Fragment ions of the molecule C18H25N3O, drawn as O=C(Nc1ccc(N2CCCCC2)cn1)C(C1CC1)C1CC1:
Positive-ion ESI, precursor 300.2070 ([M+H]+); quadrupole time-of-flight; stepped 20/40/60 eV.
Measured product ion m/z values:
tall (30-100%) | 161.108 [C10H13N2+],204.114 [C11H14N3O+],300.208 [C18H26N3O+]
medium (5-30%) | 95.086 [C7H11+],176.119 [C10H14N3+],178.134 [C10H16N3+],282.197 [C18H24N3+]
short (0-5%) | 67.055 [C5H7+],83.073 [C5H9N+],93.070 [C7H9+],95.061 [C5H7N2+],96.068,106.065 [C7H8N+],119.061 [C7H7N2+],121.040 [C6H5N2O+],122.048 [C6H6N2O+],122.097 [C8H12N+],133.076 [C8H9N2+],149.108 [C9H13N2+]
CCS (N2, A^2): 180.1
